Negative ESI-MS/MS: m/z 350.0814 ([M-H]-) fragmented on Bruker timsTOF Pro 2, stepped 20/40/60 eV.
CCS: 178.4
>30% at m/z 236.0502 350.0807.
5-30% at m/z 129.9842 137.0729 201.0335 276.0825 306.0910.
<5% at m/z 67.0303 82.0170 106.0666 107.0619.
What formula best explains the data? C15H17N3O5S
SMILES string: Cc1ccc(NS(=O)(=O)c2cnn(C3CCOC3)c2)cc1C(=O)O
Compound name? 2-methyl-5-[1-(oxolan-3-yl)-1H-pyrazole-4-sulfonamido]benzoic acid
